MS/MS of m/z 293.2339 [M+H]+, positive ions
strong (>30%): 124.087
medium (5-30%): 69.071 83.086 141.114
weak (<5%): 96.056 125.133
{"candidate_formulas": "C16H28N4O (+1.1 ppm), C13H29FN4O2 (-2.8 ppm), C14H33N2O2P (-4.6 ppm), C9H25FN10 (+6.3 ppm); 6 CHNOPSFCl formulas within 10 ppm", "formula": "C16H28N4O", "fragments": "124.087 C6H10N3+, 83.086 C6H11+, 69.071 C5H9+", "smiles": "Cc1nc(CCCNC(=O)C2CCC(C(C)C)CC2)n[nH]1", "instrument": "Bruker timsTOF Pro 2", "collision_energy": "40 eV", "ccs": "181.7"}
